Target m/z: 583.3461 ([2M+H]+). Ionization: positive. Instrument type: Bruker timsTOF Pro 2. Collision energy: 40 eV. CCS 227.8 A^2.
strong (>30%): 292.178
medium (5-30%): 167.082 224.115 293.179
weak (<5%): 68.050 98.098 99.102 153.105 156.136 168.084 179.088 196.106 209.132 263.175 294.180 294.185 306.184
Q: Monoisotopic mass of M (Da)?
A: 291.1695
Q: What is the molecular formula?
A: C14H21N5O2
Q: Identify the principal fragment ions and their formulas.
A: 292.178 C14H22N5O2+; 224.115 C9H14N5O2+; 167.082 C8H11N2O2+
Q: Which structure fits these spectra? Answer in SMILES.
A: Cn1nncc1CNC(=O)C1CC(=O)N(C2CCCC2)C1
